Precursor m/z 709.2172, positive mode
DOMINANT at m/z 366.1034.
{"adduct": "[2M+Na]+", "formula": "C18H15F2N3O2", "rdbe": "12", "instrument": "Bruker timsTOF Pro 2", "collision_energy": "20 eV", "ccs": "260.0"}
